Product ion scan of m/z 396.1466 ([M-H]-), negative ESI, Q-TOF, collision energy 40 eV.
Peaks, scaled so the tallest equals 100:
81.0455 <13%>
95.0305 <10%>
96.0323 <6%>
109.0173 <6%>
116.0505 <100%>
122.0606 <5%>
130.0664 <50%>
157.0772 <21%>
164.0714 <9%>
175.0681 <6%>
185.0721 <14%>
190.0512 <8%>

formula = C20H20FN5O3
smiles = Cc1c(NC(=O)C2CC(=O)N(Cc3ccco3)C2)nnn1Cc1ccccc1F
